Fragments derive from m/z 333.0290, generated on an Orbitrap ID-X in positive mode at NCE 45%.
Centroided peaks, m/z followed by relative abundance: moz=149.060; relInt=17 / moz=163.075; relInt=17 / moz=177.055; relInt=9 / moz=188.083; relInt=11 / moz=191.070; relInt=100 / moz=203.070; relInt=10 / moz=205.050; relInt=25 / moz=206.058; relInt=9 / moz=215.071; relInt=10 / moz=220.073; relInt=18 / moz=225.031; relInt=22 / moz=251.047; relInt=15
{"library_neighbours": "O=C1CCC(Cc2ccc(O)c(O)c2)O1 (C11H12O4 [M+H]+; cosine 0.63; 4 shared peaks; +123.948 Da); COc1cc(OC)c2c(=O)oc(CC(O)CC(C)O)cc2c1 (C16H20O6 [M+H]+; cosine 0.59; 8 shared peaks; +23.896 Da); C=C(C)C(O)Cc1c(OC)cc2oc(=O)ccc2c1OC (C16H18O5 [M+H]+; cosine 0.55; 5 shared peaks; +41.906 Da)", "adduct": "[M+H]+", "formula": "C14H14Cl2O5", "fragments": "251.047 C13H12ClO3+; 220.073 C12H12O4+; 215.071 C13H11O3+; 205.050 C11H9O4+; 191.070 C11H11O3+; 188.083 C12H12O2+; 163.075 C10H11O2+; 149.060 C9H9O2+", "class": "Phenylpropanoids and polyketides > Isocoumarins and derivatives", "np_class": "Shikimates and Phenylpropanoids; Coumarins", "smiles": "COc1cc(OC)c2c(=O)oc(CC(O)C(Cl)Cl)cc2c1", "name": "3-(3,3-dichloro-2-hydroxypropyl)-6,8-dimethoxyisochromen-1-one", "reported_from": "Hamigera fusca"}
